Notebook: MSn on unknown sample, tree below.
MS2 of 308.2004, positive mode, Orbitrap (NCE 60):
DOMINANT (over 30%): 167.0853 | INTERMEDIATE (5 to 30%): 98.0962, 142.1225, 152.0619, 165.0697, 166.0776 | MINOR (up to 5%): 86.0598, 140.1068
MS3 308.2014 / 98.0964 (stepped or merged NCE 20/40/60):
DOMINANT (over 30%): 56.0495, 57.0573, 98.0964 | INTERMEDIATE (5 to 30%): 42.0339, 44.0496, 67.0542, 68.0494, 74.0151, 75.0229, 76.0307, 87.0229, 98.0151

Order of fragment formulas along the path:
C21H26NO+, minus C15H14O gives C6H12N+
Question: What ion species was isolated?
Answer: [M+H]+
Question: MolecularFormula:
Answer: C21H25NO
Question: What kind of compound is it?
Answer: Benzenoids > Benzene and substituted derivatives > Diphenylmethanes
Question: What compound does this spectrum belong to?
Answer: benztropine
Question: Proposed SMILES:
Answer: CN1C2CCC1CC(OC(c1ccccc1)c1ccccc1)C2
